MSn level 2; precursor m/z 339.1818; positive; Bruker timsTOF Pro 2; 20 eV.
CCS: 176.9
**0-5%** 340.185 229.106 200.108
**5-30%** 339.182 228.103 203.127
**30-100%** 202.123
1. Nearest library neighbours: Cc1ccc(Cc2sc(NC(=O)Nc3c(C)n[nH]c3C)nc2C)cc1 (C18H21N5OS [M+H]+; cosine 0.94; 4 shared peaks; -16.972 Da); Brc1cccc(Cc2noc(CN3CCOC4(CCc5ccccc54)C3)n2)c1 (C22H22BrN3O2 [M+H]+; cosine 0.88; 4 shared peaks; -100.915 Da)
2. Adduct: [M+H]+
3. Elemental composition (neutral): C19H22N4O2
4. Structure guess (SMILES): c1ccc2c(c1)OC1(C=C2)CCCN(C(=O)NCCc2cn[nH]c2)C1
